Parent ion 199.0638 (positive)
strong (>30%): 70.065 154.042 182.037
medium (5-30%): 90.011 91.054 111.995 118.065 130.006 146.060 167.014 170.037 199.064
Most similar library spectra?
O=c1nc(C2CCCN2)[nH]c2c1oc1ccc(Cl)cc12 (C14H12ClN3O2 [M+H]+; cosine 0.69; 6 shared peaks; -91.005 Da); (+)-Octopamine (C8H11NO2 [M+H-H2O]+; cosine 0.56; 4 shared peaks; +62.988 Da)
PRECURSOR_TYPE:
[M+H]+
Formulas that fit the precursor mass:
C6H14O5S (+1.7 ppm), C5H12FN2O3P (-2.2 ppm), C9H11ClN2O (+2.7 ppm), C6H12ClFN2O2 (-3.1 ppm), C8H11N2O2P (+3.6 ppm)
Determine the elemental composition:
C9H11ClN2O
To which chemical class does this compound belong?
Ethers
Enter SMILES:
Clc1ccc(OCC2CCN2)cn1
Name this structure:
Tebanicline
Instrument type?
Orbitrap ID-X
Energy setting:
stepped or merged NCE 20/30/60
